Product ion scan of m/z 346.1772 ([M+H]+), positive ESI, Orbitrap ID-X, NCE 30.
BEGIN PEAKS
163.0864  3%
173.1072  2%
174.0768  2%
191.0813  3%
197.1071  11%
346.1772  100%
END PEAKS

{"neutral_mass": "345.1702", "formula": "C19H19N7", "fragments": "197.1071 C13H13N2+", "groups": "benzene ring, pyridine", "smiles": "Cc1cc(N(C)C2CN(c3ccc4nncn4n3)C2)c2ccccc2n1"}
